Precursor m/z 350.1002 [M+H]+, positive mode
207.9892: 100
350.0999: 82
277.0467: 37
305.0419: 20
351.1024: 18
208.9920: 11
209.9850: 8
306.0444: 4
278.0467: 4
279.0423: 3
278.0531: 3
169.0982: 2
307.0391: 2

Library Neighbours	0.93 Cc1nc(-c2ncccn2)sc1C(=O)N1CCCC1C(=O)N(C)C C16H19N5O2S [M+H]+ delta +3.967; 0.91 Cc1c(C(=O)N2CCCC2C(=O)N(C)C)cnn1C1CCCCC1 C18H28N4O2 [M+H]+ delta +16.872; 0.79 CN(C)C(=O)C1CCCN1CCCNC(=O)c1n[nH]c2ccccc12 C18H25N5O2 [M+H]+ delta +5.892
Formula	C16H19N3O2S2
Smiles	Cc1nc(-c2cccs2)sc1C(=O)N1CCCC1C(=O)N(C)C
Instrument	Bruker timsTOF Pro 2
Collision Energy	20 eV
Ccs	183.2
